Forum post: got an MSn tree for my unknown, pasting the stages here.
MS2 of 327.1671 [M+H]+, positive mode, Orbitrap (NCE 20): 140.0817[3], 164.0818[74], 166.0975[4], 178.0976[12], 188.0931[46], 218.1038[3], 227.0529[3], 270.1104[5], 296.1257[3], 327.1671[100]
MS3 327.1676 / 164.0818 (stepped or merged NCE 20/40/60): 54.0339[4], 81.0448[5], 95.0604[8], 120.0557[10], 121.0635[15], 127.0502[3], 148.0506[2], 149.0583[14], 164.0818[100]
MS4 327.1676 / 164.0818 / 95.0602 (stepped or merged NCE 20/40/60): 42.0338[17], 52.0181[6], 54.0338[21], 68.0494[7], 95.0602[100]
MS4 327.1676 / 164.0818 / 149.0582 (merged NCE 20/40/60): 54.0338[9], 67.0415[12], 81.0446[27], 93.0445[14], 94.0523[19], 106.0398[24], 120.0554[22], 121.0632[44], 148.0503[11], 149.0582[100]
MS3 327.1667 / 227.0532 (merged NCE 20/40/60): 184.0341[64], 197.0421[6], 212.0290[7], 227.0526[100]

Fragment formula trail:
C15H19N8O+, minus C7H9N5 gives C8H10N3O+, minus CH3 gives C7H7N3O+
1. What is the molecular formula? C15H18N8O
2. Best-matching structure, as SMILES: C1C(N(C)c2nccn(C)c2=O)CN1c1ccc2nnc(C)n2n1
